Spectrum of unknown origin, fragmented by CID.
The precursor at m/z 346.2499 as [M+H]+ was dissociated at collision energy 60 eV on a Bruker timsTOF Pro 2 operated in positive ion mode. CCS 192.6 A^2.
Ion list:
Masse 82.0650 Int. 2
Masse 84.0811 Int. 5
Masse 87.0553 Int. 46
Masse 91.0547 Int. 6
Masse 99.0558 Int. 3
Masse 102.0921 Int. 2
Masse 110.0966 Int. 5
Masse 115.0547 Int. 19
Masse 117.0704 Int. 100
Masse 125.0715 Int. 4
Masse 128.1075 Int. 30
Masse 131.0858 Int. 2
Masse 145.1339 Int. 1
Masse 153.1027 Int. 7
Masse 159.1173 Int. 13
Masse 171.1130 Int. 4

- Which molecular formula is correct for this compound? C20H31N3O2
- In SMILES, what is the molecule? CC(C)c1ccc2c(c1)C(NC(=O)NCCN1CCC(O)CC1)CC2
